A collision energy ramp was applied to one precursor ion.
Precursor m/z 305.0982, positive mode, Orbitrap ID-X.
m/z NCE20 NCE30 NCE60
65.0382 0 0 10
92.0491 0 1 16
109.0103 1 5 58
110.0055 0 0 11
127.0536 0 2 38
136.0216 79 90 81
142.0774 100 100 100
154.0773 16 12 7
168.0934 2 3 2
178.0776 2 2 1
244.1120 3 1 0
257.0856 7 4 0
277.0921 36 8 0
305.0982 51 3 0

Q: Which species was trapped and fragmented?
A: [M+H]+
Q: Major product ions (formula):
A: 154.0773 C7H9FN3+, 142.0774 C6H9FN3+, 92.0491 C6H6N+
Q: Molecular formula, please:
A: C13H13FN6S
Q: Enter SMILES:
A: CCc1ncnc(NCc2cn(-c3cccs3)nn2)c1F
